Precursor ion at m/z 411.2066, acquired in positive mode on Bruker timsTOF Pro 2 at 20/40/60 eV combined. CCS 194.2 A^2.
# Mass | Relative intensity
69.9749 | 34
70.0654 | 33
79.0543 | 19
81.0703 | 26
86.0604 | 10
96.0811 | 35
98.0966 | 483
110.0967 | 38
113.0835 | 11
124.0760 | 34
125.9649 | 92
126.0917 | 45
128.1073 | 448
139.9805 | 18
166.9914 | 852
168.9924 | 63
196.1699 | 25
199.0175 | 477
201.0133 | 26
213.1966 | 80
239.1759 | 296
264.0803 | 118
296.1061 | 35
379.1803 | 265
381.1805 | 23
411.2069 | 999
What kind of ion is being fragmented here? [M+H]+. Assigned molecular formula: C19H30N4O4S. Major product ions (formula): 239.1759 C13H23N2O2+; 199.0175 C7H7N2O3S+; 166.9914 C6H3N2O2S+; 128.1073 C7H14NO+; 98.0966 C6H12N+. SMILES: COC(=O)c1c(C)nsc1NC(=O)N1CCC(CN2CC(C)OC(C)C2)CC1.
